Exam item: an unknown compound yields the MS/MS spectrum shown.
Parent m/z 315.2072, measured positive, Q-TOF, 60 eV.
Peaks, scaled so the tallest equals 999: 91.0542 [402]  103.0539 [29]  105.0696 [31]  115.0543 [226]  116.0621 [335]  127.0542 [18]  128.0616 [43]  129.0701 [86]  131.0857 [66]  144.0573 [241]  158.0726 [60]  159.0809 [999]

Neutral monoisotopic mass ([M+H]+): 315.2072 - 1.0073 = 314.1999 Da
How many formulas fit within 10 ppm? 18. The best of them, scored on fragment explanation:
C19H26N2O2 +1.6 ppm, 100%
C14H27ClN6 +4.3 ppm, 68%
C12H23FN8O +6.5 ppm, 48%
Going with C19H26N2O2 here - most fragments fit it, +1.6 ppm off, RDBE 8.
Observed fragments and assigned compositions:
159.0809 C11H11O+, loss of C8H16N2O
144.0573 C10H8O+, loss of C9H19N2O
116.0621 C9H8+, loss of C10H19N2O2
115.0543 C9H7+, loss of C10H20N2O2
91.0542 C7H7+, loss of C12H20N2O2
Interpreted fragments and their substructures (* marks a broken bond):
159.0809 *Cc1cc2cc(C)c(C)cc2o1
144.0573 *c1cc2cc(C)c(C)cc2o1
Compound: 2-{1-[(5,6-dimethyl-1-benzofuran-2-yl)methyl]piperidin-4-yl}-N-methylacetamide. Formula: C19H26N2O2. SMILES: CNC(=O)CC1CCN(Cc2cc3cc(C)c(C)cc3o2)CC1.
